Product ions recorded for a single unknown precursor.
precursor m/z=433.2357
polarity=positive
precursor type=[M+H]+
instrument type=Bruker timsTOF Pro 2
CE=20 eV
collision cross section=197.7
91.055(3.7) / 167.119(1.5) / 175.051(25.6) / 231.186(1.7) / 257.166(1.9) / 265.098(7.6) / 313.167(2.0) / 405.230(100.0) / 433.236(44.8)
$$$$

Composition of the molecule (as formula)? C24H28N6O2. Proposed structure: COc1ccc(C(=O)N2CCC3(CCN(Cc4ccccc4)C3)CC2)cc1-n1cnnn1.
